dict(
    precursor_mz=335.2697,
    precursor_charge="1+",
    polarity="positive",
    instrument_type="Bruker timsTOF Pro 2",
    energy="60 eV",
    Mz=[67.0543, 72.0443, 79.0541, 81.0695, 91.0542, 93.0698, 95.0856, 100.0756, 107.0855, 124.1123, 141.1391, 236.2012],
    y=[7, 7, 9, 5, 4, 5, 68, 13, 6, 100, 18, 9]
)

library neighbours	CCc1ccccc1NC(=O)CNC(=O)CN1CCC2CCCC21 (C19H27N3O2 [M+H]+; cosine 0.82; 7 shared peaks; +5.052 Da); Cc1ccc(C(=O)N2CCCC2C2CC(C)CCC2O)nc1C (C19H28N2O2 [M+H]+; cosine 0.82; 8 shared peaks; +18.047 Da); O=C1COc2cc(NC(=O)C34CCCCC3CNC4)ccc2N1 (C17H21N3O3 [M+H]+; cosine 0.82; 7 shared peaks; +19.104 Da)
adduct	[M+H]+
neutral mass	334.2620
candidate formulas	C20H34N2O2 (+1.2 ppm), C17H35FN2O3 (-2.2 ppm), C15H35ClN6 (+3.7 ppm), C19H39ClO2 (-4.3 ppm), C13H31FN8O (+5.8 ppm); 11 CHNOPSFCl formulas within 10 ppm
formula	C20H34N2O2
fragments	236.2012 C15H26NO+, 141.1391 C8H17N2+, 124.1123 C8H14N+, 100.0756 C5H10NO+, 95.0856 C7H11+, 79.0541 C6H7+, 72.0443 C3H6NO+, 67.0543 C5H7+
smiles	CC(C)(C)CCC(=O)N1CC2CCC(NC(=O)C3CCC3)CC2C1
